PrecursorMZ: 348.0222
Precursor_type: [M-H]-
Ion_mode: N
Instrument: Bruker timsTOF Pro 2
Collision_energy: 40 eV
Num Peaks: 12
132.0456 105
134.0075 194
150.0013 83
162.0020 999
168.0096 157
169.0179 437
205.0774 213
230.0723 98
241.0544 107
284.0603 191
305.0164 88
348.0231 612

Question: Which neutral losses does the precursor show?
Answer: CHNO (isocyanic acid) to 305.0164
Question: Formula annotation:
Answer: C15H12ClN3O3S
Question: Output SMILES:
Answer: Cc1ccc(C#N)cc1S(=O)(=O)Nc1ccc(C(N)=O)c(Cl)c1
